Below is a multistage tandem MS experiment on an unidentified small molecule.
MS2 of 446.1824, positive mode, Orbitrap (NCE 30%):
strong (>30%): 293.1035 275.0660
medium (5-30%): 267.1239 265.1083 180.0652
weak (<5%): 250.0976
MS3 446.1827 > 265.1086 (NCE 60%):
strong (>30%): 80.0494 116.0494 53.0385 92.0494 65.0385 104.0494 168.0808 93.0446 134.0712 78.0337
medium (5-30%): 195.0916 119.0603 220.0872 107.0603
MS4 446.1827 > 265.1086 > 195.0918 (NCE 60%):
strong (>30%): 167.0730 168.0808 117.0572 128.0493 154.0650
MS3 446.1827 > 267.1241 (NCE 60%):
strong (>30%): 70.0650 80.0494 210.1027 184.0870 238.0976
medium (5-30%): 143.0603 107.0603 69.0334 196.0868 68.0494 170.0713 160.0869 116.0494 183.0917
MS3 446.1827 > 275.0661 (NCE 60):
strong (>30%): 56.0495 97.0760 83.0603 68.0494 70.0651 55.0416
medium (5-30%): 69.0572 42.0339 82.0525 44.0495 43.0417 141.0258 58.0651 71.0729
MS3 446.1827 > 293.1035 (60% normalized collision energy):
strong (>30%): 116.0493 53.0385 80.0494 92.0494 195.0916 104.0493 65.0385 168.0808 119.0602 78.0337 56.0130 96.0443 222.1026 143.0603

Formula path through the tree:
C24H24N5O4+ -(C9H11NO3)-> C15H13N4O+
C24H24N5O4+ -(C9H9NO3)-> C15H15N4O+
C24H24N5O4+ -(C8H11NO2)-> C16H13N4O2+
Q: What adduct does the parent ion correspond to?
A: [M+H]+
Q: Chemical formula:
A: C24H23N5O4
Q: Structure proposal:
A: COc1cc(NC(=O)N2CCc3c(nc4cc(-c5ccccc5)[nH]n4c3=O)C2)cc(OC)c1
